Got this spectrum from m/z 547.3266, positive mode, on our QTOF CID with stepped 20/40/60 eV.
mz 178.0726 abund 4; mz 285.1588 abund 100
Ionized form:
[2M+Na]+
Monoisotopic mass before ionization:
262.1681
Which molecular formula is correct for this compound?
C15H22N2O2
Can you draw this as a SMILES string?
Cc1cc(C)c(NC(=O)C2CCCOC2C)c(C)n1
So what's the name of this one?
(2S,3S)-2-methyl-N-(2,4,6-trimethylpyridin-3-yl)oxane-3-carboxamide
